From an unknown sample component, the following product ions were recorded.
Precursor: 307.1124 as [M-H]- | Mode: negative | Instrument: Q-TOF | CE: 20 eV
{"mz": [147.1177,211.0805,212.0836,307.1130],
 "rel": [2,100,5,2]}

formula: C15H20N2O3S
smiles: Cc1ccc(C(C)(C)C)cc1S(=O)(=O)Nc1cnoc1C
name: 5-tert-butyl-2-methyl-N-(5-methyl-1,2-oxazol-4-yl)benzene-1-sulfonamide
